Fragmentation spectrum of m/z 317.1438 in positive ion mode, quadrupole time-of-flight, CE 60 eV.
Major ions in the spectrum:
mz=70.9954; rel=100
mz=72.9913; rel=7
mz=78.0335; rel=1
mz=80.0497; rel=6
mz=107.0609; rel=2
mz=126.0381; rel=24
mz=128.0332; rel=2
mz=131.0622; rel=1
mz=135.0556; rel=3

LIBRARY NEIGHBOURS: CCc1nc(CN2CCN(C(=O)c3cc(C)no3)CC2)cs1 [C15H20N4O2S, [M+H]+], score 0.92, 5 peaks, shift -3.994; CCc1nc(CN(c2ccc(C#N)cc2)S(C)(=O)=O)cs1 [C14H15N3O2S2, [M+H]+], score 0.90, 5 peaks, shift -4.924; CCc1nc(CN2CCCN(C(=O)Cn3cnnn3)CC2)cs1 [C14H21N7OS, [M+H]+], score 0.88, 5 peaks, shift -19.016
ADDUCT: [M+H]+
NEUTRAL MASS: 316.1358
FORMULA: C16H20N4OS
GROUPS: amide; pyridine; thiazole
SMILES: C=CCNC(=O)c1ccc(N(C)Cc2csc(CC)n2)nc1
NAME: 6-{[(2-ethyl-1,3-thiazol-4-yl)methyl](methyl)amino}-N-(prop-2-en-1-yl)pyridine-3-carboxamide
